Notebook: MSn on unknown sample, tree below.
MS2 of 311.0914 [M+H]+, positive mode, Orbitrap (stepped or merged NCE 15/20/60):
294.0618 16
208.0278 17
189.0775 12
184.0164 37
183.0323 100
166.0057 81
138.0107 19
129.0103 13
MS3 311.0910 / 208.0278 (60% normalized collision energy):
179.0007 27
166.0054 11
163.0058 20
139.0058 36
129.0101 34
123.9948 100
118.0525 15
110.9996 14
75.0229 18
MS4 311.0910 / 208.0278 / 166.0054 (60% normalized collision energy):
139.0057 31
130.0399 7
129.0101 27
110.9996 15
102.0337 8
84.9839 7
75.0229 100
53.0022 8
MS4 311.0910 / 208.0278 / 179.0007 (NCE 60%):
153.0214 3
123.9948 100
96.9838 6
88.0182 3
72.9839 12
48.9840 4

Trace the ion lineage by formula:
C13H16ClN4O3+, minus C4H9NO2 gives C9H7ClN3O+, minus CH2N2 gives C8H5ClNO+
C13H16ClN4O3+, minus C4H9NO2 gives C9H7ClN3O+, minus CH3N gives C8H4ClN2O+
Give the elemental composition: C13H15ClN4O3
SMILES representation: c1(Cl)ccc(NCc2noc(CCOC)n2)c(C(N)=O)c1
